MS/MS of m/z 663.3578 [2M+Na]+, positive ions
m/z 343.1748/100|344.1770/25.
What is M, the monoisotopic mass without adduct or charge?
320.1848
Elemental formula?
C16H24N4O3
Formula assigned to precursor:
C32H48N8NaO6+
Fragment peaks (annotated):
343.1748 C16H24N4NaO3+
Instrument:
Bruker timsTOF Pro 2
Energy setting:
40 eV
CCS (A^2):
255.8
